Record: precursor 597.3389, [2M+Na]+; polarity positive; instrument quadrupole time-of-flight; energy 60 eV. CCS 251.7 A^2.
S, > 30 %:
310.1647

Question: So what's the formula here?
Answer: C15H21N5O
Question: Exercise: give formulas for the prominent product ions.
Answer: 310.1647 C15H21N5NaO+
